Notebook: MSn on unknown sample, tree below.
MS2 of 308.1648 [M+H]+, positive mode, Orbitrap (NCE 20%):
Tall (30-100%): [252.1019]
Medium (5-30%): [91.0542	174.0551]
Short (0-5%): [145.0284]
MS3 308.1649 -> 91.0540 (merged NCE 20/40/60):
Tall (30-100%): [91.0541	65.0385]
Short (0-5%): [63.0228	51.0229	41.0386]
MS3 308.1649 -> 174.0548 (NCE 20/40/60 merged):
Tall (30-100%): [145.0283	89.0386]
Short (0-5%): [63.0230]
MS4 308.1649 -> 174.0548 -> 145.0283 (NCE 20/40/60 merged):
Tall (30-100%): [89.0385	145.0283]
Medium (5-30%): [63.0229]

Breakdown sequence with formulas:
C20H22NO2+ -(C13H15NO2)-> C7H7+
C20H22NO2+ -(C10H14)-> C10H8NO2+ -(CH3N)-> C9H5O2+
FORMULA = C20H21NO2
SMILES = CC(C)(C)N(Cc1ccccc1)C(=O)c1cc2ccccc2o1
